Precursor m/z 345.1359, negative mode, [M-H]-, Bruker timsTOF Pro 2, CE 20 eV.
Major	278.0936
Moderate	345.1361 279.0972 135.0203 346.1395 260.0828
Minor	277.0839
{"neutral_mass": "346.1430", "formula": "C20H18N4O2", "smiles": "Cc1cc(C(=O)Nc2ncccc2OCCCC#N)c2ccccc2n1"}
